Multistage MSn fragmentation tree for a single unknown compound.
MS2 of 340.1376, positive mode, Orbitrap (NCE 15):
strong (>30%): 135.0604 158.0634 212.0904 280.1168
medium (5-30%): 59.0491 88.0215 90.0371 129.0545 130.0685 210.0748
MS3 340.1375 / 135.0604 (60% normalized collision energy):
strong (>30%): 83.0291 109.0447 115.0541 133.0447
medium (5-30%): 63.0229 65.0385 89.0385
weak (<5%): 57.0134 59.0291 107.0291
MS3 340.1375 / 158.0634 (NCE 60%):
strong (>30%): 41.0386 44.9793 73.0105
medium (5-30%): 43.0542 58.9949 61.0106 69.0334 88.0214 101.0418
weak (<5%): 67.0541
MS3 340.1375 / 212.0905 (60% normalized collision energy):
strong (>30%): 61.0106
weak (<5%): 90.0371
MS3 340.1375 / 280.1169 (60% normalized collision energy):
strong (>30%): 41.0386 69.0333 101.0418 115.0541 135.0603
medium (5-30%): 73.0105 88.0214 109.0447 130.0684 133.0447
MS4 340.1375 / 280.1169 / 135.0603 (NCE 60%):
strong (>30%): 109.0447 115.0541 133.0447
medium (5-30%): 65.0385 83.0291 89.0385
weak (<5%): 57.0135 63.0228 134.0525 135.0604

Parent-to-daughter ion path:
C17H23FNO3S+, minus C8H15NO3S gives C9H8F+
C17H23FNO3S+, minus C10H11FO2 gives C7H12NOS+
C17H23FNO3S+, minus C6H8O3 gives C11H15FNS+
C17H23FNO3S+, minus C2H4O2 gives C15H19FNOS+, minus C6H11NOS gives C9H8F+
What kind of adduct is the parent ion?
[M+H]+
Which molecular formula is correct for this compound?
C17H22FNO3S
Resolved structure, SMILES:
CC(=O)OC(C)(C)C(=O)N1CCSC(c2ccccc2F)CC1
